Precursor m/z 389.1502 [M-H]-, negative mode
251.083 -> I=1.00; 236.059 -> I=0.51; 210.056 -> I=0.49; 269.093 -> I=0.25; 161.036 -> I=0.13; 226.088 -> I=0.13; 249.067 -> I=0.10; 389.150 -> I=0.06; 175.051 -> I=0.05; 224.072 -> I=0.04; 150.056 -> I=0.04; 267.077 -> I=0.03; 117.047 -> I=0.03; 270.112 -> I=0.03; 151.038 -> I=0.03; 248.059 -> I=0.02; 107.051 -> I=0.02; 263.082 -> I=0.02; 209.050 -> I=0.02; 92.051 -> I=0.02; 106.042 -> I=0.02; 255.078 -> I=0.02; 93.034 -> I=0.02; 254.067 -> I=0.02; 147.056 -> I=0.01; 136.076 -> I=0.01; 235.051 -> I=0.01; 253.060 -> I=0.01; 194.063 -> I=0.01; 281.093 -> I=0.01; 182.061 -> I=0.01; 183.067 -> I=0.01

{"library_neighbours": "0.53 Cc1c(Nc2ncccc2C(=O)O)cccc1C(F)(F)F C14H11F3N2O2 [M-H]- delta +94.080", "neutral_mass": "390.1580", "formula": "C23H22N2O4", "fragments": "269.093 C15H13N2O3-, 251.083 C15H11N2O2-, 236.059 C14H8N2O2-, 210.056 C13H8NO2-, 161.036 C8H5N2O2-", "smiles": "COc1ccc(C(=O)Nc2ccccc2C(=O)NCCc2ccc(O)cc2)cc1", "instrument": "Bruker timsTOF Pro 2", "collision_energy": "40 eV", "ccs": "186.8"}
